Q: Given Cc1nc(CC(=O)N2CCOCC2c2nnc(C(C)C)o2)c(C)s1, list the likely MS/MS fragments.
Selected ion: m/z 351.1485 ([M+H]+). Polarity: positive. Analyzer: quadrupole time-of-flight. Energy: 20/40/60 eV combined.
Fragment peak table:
       peak_mz  Abundance (%)            Ion
============================================
       85.0111             49
       86.0606             33        C4H8NO+
      113.0713             14       C5H9N2O+
      126.0376             88        C6H8NS+
      154.0324            100       C7H8NOS+
      198.1241              9     C9H16N3O2+
      264.0800              8
      351.1490             90   C16H23N4O3S+
